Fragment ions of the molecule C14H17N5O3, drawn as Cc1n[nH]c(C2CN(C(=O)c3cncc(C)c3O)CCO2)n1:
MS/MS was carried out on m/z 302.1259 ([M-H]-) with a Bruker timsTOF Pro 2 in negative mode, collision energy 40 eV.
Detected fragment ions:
+++ [above 30% of base peak]: m/z 108.046 152.035 167.094
++ [5-30%]: m/z 96.057 122.060 137.083 149.083
CCS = 169.1
